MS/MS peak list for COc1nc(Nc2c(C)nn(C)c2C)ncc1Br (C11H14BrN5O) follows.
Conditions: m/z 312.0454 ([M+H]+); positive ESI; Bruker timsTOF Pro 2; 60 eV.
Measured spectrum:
80.0373 / 11 C4H4N2+
80.0499 / 9 C5H6N+
82.0658 / 6
83.0607 / 7 C4H7N2+
95.0610 / 10 C5H7N2+
107.0607 / 8 C6H7N2+
109.0763 / 100 C6H9N2+
117.9291 / 14
119.9442 / 9
120.0558 / 6
132.0560 / 10
134.0718 / 9
147.9396 / 12
149.0824 / 8
173.0829 / 6
186.9505 / 26 C5H4BrN2O+
